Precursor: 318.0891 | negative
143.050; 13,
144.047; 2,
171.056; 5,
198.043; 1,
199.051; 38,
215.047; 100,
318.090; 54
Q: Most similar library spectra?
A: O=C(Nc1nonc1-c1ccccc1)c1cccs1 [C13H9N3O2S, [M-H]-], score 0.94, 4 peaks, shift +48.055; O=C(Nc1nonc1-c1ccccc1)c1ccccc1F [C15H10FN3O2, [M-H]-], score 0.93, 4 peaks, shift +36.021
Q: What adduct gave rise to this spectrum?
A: [M-H]-
Q: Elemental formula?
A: C18H13N3O3
Q: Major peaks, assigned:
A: 143.050 C10H7O-
Q: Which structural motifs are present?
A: amide, benzene ring, furan
Q: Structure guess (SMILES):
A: Cc1c(C(=O)Nc2nonc2-c2ccccc2)oc2ccccc12
Q: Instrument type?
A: Bruker timsTOF Pro 2
Q: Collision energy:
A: 20 eV
Q: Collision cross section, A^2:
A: 175.5
